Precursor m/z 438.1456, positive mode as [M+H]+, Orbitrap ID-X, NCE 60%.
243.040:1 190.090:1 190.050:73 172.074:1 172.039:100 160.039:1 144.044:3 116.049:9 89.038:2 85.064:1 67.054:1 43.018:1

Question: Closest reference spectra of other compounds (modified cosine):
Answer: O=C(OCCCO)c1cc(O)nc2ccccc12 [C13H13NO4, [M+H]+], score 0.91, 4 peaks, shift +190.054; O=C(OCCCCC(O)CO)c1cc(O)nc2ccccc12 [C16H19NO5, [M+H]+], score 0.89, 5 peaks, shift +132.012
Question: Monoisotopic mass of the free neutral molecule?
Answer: 437.1387
Question: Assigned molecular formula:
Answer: C23H20FN3O5
Question: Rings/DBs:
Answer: 15
Question: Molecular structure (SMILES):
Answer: c12ccccc1oc1c(=O)n(-c3ccc(F)cc3)c(=O)n(CC(=O)NCC3CCCO3)c12
